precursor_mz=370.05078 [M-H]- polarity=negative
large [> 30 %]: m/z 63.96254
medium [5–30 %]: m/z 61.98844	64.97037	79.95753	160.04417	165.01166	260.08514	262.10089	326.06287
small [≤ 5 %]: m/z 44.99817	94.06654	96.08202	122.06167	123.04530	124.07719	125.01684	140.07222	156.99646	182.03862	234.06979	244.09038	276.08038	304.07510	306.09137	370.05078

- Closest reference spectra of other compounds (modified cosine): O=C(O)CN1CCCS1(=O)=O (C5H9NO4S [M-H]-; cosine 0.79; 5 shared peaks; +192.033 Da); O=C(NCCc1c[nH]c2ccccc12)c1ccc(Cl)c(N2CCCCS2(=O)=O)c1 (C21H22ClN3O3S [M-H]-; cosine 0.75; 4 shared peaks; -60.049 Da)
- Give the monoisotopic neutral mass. 371.0594
- Based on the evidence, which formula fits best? C16H18ClNO5S
- Structure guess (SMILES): O=C(O)C1CCS(=O)(=O)C12CN(C(=O)CCc1ccccc1Cl)C2
- MS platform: Orbitrap ID-X
- Which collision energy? NCE 30%
